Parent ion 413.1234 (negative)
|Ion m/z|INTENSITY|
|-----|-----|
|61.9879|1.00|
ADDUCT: [M+Cl]-
FORMULA: C15H24F2N4O3S
RDBE: 5
GROUPS: sulfonamide
SMILES: C(CN(Cc1nnc2n1CCOCC2)S(C)(=O)=O)C1CCCC1(F)F
INSTRUMENT: Orbitrap ID-X
COLLISION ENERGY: 15% (normalized)
